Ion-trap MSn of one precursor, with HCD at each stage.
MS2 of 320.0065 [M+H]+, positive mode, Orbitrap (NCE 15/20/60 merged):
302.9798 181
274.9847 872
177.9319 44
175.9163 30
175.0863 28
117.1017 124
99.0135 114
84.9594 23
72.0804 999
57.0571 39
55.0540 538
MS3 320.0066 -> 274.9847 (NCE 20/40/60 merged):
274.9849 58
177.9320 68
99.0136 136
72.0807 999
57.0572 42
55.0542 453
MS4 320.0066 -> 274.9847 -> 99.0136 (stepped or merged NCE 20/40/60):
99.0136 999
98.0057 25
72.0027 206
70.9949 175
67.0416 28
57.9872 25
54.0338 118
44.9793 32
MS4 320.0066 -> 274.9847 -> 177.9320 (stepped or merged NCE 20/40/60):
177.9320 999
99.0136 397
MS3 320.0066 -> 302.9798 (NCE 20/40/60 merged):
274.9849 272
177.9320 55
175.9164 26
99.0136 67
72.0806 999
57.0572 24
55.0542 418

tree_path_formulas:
C10H15BrN3O2S+ -(CH3NO)-> C9H12BrN2OS+ -(C5H7BrNO)-> C4H5NS+
C10H15BrN3O2S+ -(CH3NO)-> C9H12BrN2OS+ -(C5H7NO)-> C4H5BrNS+
C10H15BrN3O2S+ -(H3N)-> C10H12BrN2O2S+
{"formula": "C10H14BrN3O2S", "smiles": "CC(C)C(NC(=O)Nc1cscc1Br)C(N)=O"}
